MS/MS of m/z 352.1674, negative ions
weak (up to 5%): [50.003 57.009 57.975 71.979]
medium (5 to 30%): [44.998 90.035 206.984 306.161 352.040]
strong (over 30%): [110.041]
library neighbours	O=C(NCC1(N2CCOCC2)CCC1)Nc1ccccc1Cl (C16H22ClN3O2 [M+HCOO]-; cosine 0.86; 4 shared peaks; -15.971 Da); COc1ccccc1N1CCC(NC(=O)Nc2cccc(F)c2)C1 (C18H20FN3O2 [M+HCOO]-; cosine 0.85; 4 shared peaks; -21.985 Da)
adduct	[M+HCOO]-
neutral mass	307.1696
candidate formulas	C16H22FN3O2 (-1.3 ppm), C11H22F5N3O (+2.9 ppm), C9H22FN9S (-3.6 ppm), C18H26ClNO (-3.6 ppm), C11H25N5O3S (+4.5 ppm); 9 CHNOPSFCl formulas within 5 ppm
formula	C16H22FN3O2
precursor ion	C17H23FN3O4-
fragments	306.161 C16H21FN3O2-, 110.041 C6H5FN-, 90.035 C6H4N-, 57.009 CHN2O-, 50.003 C3N-
neutral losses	CH2O2 (formic acid from the adduct) to 306.161
smiles	O=C(Nc1ccccc1F)NC1CCN(C2CCOCC2)C1
name	1-(2-Fluorophenyl)-3-[1-(oxan-4-yl)pyrrolidin-3-yl]urea
instrument	Orbitrap ID-X, MSn scans merged into one pseudo-MS2
collision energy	merged NCE 15/20/40/60
